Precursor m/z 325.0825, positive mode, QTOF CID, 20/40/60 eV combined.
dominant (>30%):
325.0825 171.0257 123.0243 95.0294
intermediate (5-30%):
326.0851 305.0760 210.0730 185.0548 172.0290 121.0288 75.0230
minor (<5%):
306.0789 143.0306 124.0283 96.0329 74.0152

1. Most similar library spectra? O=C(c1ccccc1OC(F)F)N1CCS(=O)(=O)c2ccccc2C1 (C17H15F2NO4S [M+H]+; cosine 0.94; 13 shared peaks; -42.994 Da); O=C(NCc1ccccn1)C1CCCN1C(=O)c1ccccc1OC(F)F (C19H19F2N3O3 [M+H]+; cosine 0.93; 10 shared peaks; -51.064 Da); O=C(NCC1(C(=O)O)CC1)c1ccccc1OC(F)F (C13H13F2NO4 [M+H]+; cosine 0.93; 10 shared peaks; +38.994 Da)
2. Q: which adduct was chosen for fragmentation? [M+H]+
3. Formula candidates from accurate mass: C8H14F2N8S2 (+0.4 ppm), C17H12N2O5 (+1.9 ppm), C15H14F2N2O2S (+2.5 ppm), C12H21ClN2O2S2 (+5.9 ppm), C17H21ClS2 (-6.5 ppm); 87 CHNOPSFCl formulas within 10 ppm
4. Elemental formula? C15H14F2N2O2S
5. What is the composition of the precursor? C15H15F2N2O2S+
6. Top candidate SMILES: O(c1ccccc1C(=O)N(c1nc(C)cs1)C1CC1)C(F)F
7. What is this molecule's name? N-cyclopropyl-2-(difluoromethoxy)-N-(4-methyl-1,3-thiazol-2-yl)benzamide
